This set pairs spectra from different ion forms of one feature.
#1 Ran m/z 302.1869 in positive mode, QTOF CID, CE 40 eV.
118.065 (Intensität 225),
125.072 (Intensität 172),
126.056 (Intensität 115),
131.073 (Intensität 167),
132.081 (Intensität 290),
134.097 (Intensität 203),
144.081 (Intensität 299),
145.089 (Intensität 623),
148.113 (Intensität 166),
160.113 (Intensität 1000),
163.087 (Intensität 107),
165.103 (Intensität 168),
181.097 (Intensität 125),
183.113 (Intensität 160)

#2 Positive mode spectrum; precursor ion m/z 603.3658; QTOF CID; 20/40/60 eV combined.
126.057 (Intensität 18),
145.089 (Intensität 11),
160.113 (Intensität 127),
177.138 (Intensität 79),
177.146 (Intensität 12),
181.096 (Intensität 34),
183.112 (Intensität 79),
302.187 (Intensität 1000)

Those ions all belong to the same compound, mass 301.1796 from 302.1869 as [M+H]+; 301.1793 from 603.3658 as [2M+H]+.
Question: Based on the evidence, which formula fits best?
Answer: C17H23N3O2
Question: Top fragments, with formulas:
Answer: from the [2M+H]+ precursor, 302.187 C17H24N3O2+, 183.112 C9H15N2O2+, 181.096 C9H13N2O2+, 177.138 C11H17N2+, 160.113 C11H14N+
Question: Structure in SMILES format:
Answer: C1C(=O)NCCC1C(=O)N1Cc2ccccc2N(C)CC1C
